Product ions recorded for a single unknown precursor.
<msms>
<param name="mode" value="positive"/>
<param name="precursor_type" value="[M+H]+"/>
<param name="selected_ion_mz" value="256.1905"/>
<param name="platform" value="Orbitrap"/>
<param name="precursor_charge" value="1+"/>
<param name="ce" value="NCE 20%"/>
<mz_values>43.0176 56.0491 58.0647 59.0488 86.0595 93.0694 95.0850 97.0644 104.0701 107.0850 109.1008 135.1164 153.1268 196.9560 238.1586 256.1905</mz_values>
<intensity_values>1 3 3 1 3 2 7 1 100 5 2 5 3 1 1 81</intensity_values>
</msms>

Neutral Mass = 255.1834
Precursor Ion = C14H26NO3+
Fragments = 135.1164 C10H15+, 104.0701 C4H10NO2+, 95.0850 C7H11+
Formula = C14H25NO3
Rdbe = 3
Groups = alcohol, morpholine
Smiles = C=C(C)C1CCC(C)(O)C([N+]2([O-])CCOCC2)C1
